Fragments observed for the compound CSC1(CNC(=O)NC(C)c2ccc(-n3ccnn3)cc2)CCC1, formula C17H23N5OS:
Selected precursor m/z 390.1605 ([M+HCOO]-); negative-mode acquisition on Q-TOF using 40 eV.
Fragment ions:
strong (>30%): 213.0771 144.0564 142.0662 116.0508
medium (5-30%): 159.0938 81.0347
weak (<5%): 345.1638 187.1011 171.0536 170.0506 118.0649
